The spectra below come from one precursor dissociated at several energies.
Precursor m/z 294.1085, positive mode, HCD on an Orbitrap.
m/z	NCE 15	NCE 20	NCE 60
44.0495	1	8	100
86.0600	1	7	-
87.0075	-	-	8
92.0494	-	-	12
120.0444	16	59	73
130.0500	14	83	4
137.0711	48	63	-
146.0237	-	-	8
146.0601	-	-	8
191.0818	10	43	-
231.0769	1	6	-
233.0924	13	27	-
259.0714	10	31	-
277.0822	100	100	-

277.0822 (C13H13N2O5+) dominates at low energy and 44.0495 (C2H6N+) at high energy.
ADDUCT	[M+H]+
FRAGMENTS	277.0822 C13H13N2O5+, 259.0714 C13H11N2O4+, 233.0924 C12H13N2O3+, 191.0818 C10H11N2O2+, 137.0711 C7H9N2O+, 130.0500 C5H8NO3+, 120.0444 C7H6NO+, 92.0494 C6H6N+
FORMULA	C13H15N3O5
CLASS	Benzenoids > Benzene and substituted derivatives
NP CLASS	Alkaloids; Anthranilic acid alkaloids
SMILES	NC(=O)c1ccccc1NC(=O)C(C)NC(=O)CC(=O)O
NAME	3-[[1-(2-carbamoylanilino)-1-oxopropan-2-yl]amino]-3-oxopropanoic acid
